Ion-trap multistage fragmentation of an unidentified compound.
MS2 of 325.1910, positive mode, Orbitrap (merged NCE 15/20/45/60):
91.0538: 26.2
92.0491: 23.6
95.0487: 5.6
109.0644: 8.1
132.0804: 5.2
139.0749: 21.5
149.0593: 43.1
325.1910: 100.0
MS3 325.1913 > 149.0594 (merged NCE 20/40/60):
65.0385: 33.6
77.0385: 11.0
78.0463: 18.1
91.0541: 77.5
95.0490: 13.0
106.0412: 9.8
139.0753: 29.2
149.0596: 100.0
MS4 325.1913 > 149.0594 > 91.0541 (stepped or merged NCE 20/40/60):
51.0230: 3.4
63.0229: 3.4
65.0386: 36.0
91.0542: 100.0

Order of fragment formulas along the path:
C20H25N2O2+ -(C11H16N2)-> C9H9O2+ -(C2H2O2)-> C7H7+
ADDUCT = [M+H]+
FORMULA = C20H24N2O2
SMILES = COc1cc(C(=O)N2CCC(Cc3cccnc3)CC2)ccc1C
